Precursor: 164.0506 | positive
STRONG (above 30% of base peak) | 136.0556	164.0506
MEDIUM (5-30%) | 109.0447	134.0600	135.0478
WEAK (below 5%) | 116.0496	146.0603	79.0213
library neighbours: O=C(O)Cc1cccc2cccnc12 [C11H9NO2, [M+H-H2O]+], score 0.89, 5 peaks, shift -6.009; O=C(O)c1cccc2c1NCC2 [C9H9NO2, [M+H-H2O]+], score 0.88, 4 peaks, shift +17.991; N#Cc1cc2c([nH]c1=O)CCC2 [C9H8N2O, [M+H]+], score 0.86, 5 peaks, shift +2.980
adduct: [M+H-H2O]+
candidate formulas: C9H8FNO2 (-0.1 ppm), C4H9ClFN5 (+4.6 ppm)
formula: C9H8FNO2
groups: carboxylic acid; pyridine; aryl fluoride
smiles: C1CC1(C(=O)O)c1ccc(F)cn1
instrument: Orbitrap ID-X
collision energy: NCE 20%
